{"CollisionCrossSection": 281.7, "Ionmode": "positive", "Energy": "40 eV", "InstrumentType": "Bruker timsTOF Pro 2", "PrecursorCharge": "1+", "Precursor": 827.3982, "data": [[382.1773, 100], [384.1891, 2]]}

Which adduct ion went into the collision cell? [2M+H]+
What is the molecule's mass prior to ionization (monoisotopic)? 413.1951
Based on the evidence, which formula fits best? C22H27N3O5
Molecular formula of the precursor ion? C44H55N6O10+
Identify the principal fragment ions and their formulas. 382.1773 C21H24N3O4+
Top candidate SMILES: CCCc1c(C(=O)Nc2ccc(OC)c(N3CCCC3=O)c2)[nH]c(C)c1C(=O)OC
